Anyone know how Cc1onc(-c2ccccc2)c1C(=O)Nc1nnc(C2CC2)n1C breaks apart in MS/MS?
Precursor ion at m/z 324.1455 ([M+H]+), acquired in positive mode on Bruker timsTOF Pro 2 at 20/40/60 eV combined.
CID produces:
STRONG: 144.045 [C9H6NO+]; 324.146 [C17H18N5O2+]. MEDIUM: 77.039 [C6H5+]; 116.050 [C8H6N+]; 139.099 [C6H11N4+]; 165.078 [C7H9N4O+]; 186.056 [C11H8NO2+]. WEAK: 89.039; 282.135 [C15H16N5O+]; 306.135 [C17H16N5O+].
